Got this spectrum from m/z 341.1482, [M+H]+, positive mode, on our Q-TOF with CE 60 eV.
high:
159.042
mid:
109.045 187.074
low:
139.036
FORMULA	C17H19F3N2O2
SMILES	C#CCNC(=O)CCNC(=O)C(C)(C)c1cccc(C(F)(F)F)c1
